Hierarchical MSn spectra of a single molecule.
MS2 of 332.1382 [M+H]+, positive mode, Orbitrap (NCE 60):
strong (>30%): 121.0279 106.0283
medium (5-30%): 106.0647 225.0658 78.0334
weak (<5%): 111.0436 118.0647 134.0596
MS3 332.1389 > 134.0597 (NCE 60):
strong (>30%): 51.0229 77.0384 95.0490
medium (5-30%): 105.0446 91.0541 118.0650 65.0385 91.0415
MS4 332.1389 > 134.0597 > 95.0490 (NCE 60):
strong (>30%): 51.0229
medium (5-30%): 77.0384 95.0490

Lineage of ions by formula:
C20H18N3O2+ -(C12H10N2O)-> C8H8NO+ -(C2HN)-> C6H7O+
1. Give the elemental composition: C20H17N3O2
2. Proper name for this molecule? N-{4-[(methylanilino)carbonyl]phenyl}isonicotinamide
3. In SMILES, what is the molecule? CN(C(=O)c1ccc(NC(=O)c2ccncc2)cc1)c1ccccc1
